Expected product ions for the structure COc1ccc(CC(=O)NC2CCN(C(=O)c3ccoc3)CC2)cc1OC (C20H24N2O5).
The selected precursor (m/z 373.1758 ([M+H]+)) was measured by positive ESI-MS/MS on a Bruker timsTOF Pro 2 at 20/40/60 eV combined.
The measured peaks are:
95.013:100[C5H3O2+] 151.076:84[C9H11O2+] 373.177:73[C20H25N2O5+] 195.114:55[C10H15N2O2+] 178.087:53[C10H12NO2+] 107.050:11[C7H7O+] 124.040:6[C6H6NO2+] 84.081:5[C5H10N+]
